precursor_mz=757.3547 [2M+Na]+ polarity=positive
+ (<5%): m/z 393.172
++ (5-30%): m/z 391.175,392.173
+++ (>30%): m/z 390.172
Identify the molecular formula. C19H29NO4S. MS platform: Bruker timsTOF Pro 2. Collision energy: 20 eV. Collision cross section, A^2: 271.7.
